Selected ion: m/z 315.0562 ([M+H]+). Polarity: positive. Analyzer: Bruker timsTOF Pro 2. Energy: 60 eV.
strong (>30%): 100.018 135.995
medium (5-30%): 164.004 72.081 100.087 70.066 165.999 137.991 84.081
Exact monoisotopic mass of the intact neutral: 314.0492. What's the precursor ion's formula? C13H16ClN2O3S+. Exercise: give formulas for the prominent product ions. 164.004 C7H4N2OS+; 135.995 C7H3ClN+; 100.018 C7H2N+. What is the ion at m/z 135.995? C7H3ClN+. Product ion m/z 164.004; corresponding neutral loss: C6H12ClO2. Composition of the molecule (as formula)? C13H15ClN2O3S. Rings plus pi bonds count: 7. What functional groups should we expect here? nitrile, sulfonamide, benzene ring, morpholine, aryl chloride. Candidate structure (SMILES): CC1CN(S(=O)(=O)c2ccc(C#N)c(Cl)c2)C(C)CO1.
